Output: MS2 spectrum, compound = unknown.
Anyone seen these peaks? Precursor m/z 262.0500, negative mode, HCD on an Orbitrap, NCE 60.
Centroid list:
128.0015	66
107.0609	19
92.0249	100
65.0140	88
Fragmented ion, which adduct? [M-H]-
Molecular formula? C11H10ClN5O
Suggested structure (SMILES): Cc1ccc(NC(=O)Nc2cncc(Cl)n2)cn1
